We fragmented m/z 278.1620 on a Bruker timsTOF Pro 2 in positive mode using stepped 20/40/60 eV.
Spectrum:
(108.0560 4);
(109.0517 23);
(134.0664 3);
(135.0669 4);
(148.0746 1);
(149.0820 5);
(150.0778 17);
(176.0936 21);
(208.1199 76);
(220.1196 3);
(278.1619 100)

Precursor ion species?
[M+H]+
Mass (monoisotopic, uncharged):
277.1539
Best-matching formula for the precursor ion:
C13H20N5O2+
Major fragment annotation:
208.1199 C9H14N5O+; 176.0936 C8H10N5+; 150.0778 C6H8N5+
Propose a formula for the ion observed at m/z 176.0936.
C8H10N5+
Loss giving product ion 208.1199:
C4H6O
Neutral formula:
C13H19N5O2
RDB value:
7
Contained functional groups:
methoxy, aniline nitrogen, pyrimidine
SMILES:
COCCN(c1cc(C)nc2ncnn12)C1CCOC1
